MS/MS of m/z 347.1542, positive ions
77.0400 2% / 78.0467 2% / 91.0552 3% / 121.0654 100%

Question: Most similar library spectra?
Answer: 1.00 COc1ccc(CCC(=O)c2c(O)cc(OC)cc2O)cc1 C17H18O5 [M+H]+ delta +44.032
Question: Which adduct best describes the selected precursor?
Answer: [M+H]+
Question: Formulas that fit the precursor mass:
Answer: C15H16F2N8 (+0.9 ppm), C17H22N4O2S (+1.7 ppm), C13H27FO7S (+2.2 ppm), C22H19FN2O (-3.5 ppm), C9H23FN6O5S (+10.0 ppm); 70 CHNOPSFCl formulas within 10 ppm
Question: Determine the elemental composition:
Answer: C17H22N4O2S
Question: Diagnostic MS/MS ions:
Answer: 121.0654 = methoxybenzyl; 91.0552 = benzyl/tropylium; 77.0400 = phenyl
Question: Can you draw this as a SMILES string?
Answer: COc1ccc(Cn2ccc(NC(=O)N3CCCSCC3)n2)cc1
Question: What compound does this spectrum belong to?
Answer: N-{1-[(4-methoxyphenyl)methyl]-1H-pyrazol-3-yl}-1,4-thiazepane-4-carboxamide
Question: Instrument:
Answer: Bruker timsTOF Pro 2
Question: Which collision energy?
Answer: 40 eV
Question: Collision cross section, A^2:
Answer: 186.8
